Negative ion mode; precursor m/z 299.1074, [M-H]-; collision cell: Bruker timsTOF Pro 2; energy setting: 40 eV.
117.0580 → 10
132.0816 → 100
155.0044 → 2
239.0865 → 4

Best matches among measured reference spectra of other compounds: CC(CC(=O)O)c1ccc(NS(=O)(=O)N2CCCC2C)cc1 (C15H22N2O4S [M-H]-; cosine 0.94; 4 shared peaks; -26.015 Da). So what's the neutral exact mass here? 300.1144. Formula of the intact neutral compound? C13H20N2O4S. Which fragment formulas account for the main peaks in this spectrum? 239.0865 C11H15N2O2S-; 132.0816 C9H10N-; 117.0580 C8H7N-. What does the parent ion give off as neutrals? C2H4O2 (acetic acid) to 239.0865. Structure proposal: c1(C(C)CC(=O)O)ccc(NS(=O)(=O)N(C)CC)cc1.
